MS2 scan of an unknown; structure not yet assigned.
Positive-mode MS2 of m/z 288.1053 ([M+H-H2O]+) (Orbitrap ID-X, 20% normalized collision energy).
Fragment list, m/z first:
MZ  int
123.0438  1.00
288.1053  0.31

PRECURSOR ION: C16H18NO2S+
FRAGMENTS: 123.0438 C7H7O2+
FORMULA: C16H19NO3S
RDBE: 8
SMILES: Cc1cc(C(=O)NCC2(O)CCCc3sccc32)c(C)o1
